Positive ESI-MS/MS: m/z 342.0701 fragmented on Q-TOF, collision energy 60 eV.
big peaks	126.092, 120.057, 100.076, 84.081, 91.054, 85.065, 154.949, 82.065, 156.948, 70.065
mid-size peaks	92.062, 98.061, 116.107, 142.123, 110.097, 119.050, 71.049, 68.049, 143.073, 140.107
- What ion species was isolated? [M+H]+
- Candidate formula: C15H20BrNO3
- Canonical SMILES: COCC1CCN(C(=O)C(C)Oc2cccc(Br)c2)C1
